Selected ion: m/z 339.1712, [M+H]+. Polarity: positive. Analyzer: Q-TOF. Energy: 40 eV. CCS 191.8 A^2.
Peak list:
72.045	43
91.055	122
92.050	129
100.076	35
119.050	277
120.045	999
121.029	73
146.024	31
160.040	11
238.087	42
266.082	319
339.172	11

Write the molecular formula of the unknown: C20H22N2O3. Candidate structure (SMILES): CCN(CC)C(=O)c1ccc(NC(=O)C2Cc3ccccc3O2)cc1.
